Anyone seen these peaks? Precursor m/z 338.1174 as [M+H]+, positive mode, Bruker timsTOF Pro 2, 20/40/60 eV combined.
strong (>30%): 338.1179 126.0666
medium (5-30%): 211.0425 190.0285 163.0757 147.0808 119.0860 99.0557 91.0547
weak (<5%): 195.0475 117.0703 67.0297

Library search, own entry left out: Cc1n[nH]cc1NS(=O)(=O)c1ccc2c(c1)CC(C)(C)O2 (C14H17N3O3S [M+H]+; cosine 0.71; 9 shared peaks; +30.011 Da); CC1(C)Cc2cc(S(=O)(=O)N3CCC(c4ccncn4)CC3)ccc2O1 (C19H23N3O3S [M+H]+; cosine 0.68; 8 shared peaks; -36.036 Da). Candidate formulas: C15H19N3O4S (+1.5 ppm), C16H20NO5P (+6.6 ppm), C15H22ClF2NOS (+6.7 ppm); 68 CHNOPSFCl formulas within 10 ppm. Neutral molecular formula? C15H19N3O4S. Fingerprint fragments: 91.0547 = benzyl/tropylium. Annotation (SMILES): COc1cc(NS(=O)(=O)c2ccc3c(c2)CC(C)(C)O3)n(C)n1.
